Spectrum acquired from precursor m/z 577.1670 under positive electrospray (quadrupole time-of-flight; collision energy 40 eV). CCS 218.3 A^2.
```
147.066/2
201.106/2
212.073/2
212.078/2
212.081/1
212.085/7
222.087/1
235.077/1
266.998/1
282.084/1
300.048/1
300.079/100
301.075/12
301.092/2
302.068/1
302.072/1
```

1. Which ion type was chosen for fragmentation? [2M+Na]+
2. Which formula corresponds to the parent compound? C13H15N3O2S
3. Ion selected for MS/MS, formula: C26H30N6NaO4S2+
4. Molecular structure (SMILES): C(=O)(CSC)N(C)Cc1nc2ccccc2c(=O)[nH]1
